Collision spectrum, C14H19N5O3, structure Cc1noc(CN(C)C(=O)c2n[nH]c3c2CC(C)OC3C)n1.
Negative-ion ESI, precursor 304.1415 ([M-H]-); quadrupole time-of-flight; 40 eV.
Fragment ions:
178.074  18 (C7H8N5O-)
176.083  54 (C9H10N3O-)
164.083  24 (C8H10N3O-)
161.059  25
149.072  17 (C8H9N2O-)
148.089  11 (C8H10N3-)
134.048  53
132.057  12 (C7H6N3-)
110.035  22 (C4H4N3O-)
107.061  100 (C6H7N2-)
106.053  11 (C6H6N2-)
106.040  34 (C5H4N3-)
